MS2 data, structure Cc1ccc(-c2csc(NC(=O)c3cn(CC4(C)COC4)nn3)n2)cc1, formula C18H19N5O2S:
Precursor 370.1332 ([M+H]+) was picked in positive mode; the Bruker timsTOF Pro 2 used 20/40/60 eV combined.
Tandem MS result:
(342.1280 1000)
(370.1344 666) C18H20N5O2S+
(217.0442 505) C11H9N2OS+
(312.1175 428)
(203.0645 428)
(191.0649 394) C10H11N2S+
(231.0600 271)
(149.0411 221)
(114.0923 214)
(215.0653 194)
(134.0193 190)
(270.0703 182)
(243.0596 168)
(164.0537 162)
(148.0349 156)
